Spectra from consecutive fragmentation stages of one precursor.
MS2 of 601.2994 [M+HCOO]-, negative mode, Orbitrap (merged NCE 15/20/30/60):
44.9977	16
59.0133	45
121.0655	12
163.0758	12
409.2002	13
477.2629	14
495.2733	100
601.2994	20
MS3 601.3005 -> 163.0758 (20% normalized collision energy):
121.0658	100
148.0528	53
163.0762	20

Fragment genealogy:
C33H45O10- -(C23H34O8)-> C10H11O2-
Formula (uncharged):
C32H44O8
To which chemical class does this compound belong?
Cucurbitacins
How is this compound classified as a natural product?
Terpenoids > Triterpenoids > Cucurbitane triterpenoids
Give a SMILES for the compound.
C12C=C(O)C(=O)C(C)(C)C1=CCC1C2(C)C(=O)CC2(C)C(C(C)(O)C(=O)C=CC(C)(C)OC(C)=O)C(O)CC12C
Exam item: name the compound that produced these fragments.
Cucurbitacin E
Most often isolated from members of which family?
Cucurbitaceae
